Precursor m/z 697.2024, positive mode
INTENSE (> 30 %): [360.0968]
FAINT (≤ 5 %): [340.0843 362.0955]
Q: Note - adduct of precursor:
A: [2M+Na]+
Q: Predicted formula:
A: C16H17F2N3OS
Q: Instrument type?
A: Bruker timsTOF Pro 2
Q: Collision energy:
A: stepped 20/40/60 eV
Q: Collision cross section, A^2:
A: 244.6
